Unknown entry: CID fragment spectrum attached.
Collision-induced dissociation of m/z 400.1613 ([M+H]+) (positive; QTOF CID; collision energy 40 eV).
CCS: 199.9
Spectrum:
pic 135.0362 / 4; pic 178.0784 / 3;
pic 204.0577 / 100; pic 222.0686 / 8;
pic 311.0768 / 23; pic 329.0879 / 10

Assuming [M+H]+, what neutral mass results? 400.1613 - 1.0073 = 399.1540 Da.
Considering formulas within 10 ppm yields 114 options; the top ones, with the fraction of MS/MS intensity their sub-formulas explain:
C13H22N9O4P +2.0 ppm, 100%
C14H21F4N5O4 +2.6 ppm, 100%
C20H22FN5OS +2.8 ppm, 100%
In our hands C20H22FN5OS and C13H22N9O4P covered the product ions equally; we went with C20H22FN5OS (+2.8 ppm, RDBE 12).
Can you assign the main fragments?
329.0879 C16H14FN4OS+, loss of pyrrolidine (C4H9N)
311.0768 C16H12FN4S+, loss of C4H11NO
204.0577 C10H7FN3O+, loss of C10H16N2S
Give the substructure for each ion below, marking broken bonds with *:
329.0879 *C(CNC(=O)c1nc(C)n(-c2ccc(F)cc2)n1)c1cccs1
204.0577 *C(=O)c1nc(C)n(-c2ccc(F)cc2)n1
So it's Cc1nc(C(=O)NCC(c2cccs2)N2CCCC2)nn1-c1ccc(F)cc1, which fits C20H22FN5OS.
